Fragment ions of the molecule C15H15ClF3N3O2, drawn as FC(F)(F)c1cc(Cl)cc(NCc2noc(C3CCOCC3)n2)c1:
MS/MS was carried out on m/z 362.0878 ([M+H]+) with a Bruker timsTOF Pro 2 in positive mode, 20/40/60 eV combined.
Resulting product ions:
145.0266 57 <C7H4F3+>, 160.9970 65, 172.0376 57 <C8H5F3N+>, 173.0443 63 <C8H6F3N+>, 178.9878 45 <C7H3ClF3+>, 179.9953 36, 187.0486 27, 195.0610 47, 208.0142 999, 214.0595 151 <C9H7F3N3+>, 250.0361 57 <C9H8ClF3N3+>, 293.0934 34, 326.1122 71 <C15H15F3N3O2+>, 327.1193 150 <C15H16F3N3O2+>, 342.0823 22 <C15H15ClF2N3O2+>, 362.0881 32 <C15H16ClF3N3O2+>
